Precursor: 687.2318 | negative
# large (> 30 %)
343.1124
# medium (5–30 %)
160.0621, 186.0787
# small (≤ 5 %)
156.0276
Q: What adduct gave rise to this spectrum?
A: [2M-H]-
Q: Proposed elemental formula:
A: C16H14F2N6O
Q: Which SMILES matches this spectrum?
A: O=C(c1ccc(F)cc1F)N1CCN(c2ncnc3nc[nH]c23)CC1
Q: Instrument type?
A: Bruker timsTOF Pro 2
Q: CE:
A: 60 eV
Q: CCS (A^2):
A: 260.4
